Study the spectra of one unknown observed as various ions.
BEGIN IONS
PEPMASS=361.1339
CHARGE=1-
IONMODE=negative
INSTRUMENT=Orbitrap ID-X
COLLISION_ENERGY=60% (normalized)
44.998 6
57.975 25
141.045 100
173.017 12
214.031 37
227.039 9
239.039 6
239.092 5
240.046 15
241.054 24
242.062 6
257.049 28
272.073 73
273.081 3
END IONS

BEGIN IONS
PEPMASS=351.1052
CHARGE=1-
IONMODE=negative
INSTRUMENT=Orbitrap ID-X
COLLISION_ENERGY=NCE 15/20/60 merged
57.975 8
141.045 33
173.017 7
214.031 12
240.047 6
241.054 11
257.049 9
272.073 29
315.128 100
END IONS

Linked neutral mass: 316.1357 from 361.1339 as [M+HCOO]-, 316.1358 from 351.1052 as [M+Cl]-
1. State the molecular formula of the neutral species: C16H20N4OS
2. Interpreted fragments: from the [M+HCOO]- precursor, 273.081 C13H13N4OS-; 257.049 C12H9N4OS-; 241.054 C12H9N4S-; 239.039 C12H7N4S-; 227.039 C11H7N4S-
3. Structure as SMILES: COCCn1c(SC(C)C)nnc1-c1c[nH]c2ccccc12
